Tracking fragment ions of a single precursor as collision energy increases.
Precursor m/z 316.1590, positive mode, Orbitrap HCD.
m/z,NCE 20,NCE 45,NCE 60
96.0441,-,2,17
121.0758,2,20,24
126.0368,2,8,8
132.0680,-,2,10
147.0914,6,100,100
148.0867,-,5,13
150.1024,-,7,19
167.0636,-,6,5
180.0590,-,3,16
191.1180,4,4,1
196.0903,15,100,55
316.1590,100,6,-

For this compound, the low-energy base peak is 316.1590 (C16H22N5S+) and the high-energy base peak is 147.0914 (C9H11N2+).
{"adduct": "[M+H]+", "fragments": "196.0903 C9H14N3S+, 180.0590 C8H10N3S+, 150.1024 C8H12N3+, 148.0867 C8H10N3+, 147.0914 C9H11N2+, 121.0758 C7H9N2+", "formula": "C16H21N5S", "smiles": "CSc1nc(C)c(C)c(N2CCN(c3ccccn3)CC2)n1"}
